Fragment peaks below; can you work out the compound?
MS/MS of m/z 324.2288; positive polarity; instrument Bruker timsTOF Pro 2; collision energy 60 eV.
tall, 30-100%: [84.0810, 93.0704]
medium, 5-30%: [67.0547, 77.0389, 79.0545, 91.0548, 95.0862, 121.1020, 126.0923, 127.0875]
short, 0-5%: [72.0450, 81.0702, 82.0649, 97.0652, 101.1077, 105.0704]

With [M+H]+ as the ion type, we get M = 324.2288 - 1.0073 = 323.2215.
Against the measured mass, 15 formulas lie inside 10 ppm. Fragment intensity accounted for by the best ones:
C10H29N9OS -0.2 ppm, 59%
C17H29N3O3 +2.0 ppm, 98%
C15H26FN7 -5.7 ppm, 83%
Checked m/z 127.0875 again - fits C6H11N2O+ under C17H29N3O3, nothing fits under C15H26FN7.
Best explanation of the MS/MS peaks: C17H29N3O3 (+2.0 ppm, RDBE 5).
The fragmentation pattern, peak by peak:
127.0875 C6H11N2O+, loss of C11H19NO2
126.0923 C7H12NO+, loss of C10H18N2O2
121.1020 C9H13+, loss of C8H17N3O3
95.0862 C7H11+, loss of C10H19N3O3
93.0704 C7H9+, loss of C10H21N3O3
91.0548 C7H7+, loss of C10H23N3O3
84.0810 C5H10N+, loss of C12H20N2O3; tetrahydropyridinium (piperidine type)
79.0545 C6H7+, loss of C11H23N3O3
67.0547 C5H7+, loss of C12H23N3O3
Rough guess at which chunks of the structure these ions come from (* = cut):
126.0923 *C1CCN(C(C)=O)CC1
121.1020 *CC1(*)CC2CCC1CC2
95.0862 *CC1CCC(*)CC1
93.0704 *CC1CCC(*)CC1
The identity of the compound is CC(=O)N1CCC(NC(=O)NC2(CO)CC3CCC2CC3)CC1, formula C17H29N3O3.
